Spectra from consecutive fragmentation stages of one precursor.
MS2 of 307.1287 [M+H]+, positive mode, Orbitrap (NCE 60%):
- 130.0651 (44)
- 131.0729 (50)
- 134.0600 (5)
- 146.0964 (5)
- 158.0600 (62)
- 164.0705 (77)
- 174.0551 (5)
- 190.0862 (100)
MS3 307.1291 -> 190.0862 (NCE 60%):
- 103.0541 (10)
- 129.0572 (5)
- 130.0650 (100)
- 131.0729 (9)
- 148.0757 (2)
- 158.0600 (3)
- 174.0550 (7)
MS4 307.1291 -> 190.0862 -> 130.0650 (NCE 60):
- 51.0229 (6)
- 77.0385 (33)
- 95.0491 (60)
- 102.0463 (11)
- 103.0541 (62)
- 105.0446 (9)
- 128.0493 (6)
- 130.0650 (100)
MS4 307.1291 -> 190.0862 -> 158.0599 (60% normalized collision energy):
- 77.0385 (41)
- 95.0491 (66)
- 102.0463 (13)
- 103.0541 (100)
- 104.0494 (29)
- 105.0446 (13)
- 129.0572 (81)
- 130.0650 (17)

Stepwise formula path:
C15H19N2O5+ -(C4H7NO3)-> C11H12NO2+ -(C2H4O2)-> C9H8N+
C15H19N2O5+ -(C4H7NO3)-> C11H12NO2+ -(CH4O)-> C10H8NO+
Based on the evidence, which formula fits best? C15H18N2O5. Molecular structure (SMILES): COC(=O)c1ccc2c(c1)CCC(NC(=O)C(C)O)C(=O)N2.
